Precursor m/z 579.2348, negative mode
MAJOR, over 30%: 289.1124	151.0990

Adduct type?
[2M-H]-
Monoisotopic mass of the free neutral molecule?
290.1201
Which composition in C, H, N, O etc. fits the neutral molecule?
C14H18N4OS
Functional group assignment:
amide; piperidine; thiophene
Identify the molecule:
3-(thiophen-2-yl)-1-[4-(4H-1,2,4-triazol-3-yl)piperidin-1-yl]propan-1-one
Proposed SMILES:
O=C(CCc1cccs1)N1CCC(c2nnc[nH]2)CC1
MS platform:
Bruker timsTOF Pro 2
CE:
20/40/60 eV combined
CCS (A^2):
245.7
